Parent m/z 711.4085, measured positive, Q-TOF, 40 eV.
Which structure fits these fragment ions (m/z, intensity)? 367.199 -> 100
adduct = [2M+Na]+
formula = C20H28N2O3
fragments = 367.199 C20H28N2NaO3+
rdbe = 8
